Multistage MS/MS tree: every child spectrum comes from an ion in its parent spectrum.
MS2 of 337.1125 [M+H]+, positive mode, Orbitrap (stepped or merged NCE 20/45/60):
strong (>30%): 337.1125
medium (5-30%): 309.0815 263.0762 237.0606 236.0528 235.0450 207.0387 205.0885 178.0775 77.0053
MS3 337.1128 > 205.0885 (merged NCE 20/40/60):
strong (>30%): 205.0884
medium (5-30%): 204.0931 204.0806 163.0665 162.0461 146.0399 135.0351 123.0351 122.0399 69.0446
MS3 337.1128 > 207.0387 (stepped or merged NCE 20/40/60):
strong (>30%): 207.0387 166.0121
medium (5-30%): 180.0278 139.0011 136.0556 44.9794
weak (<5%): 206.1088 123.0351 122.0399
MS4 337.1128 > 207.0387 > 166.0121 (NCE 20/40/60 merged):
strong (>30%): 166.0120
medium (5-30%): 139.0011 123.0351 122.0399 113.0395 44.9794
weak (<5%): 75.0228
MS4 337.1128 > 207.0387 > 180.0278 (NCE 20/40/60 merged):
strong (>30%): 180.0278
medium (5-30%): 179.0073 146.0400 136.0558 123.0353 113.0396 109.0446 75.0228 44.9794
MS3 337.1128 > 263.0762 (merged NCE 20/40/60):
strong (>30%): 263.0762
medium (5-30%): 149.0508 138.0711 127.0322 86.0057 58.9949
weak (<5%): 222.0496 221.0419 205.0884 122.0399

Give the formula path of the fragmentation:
C15H18FN4O2S+ -(C5H8O2S)-> C10H10FN4+
C15H18FN4O2S+ -(C3H6O2)-> C12H12FN4S+
1. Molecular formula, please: C15H17FN4O2S
2. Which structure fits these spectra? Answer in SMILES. CCOC(=O)C(C)Sc1nnc2n1CCN2c1ccc(F)cc1
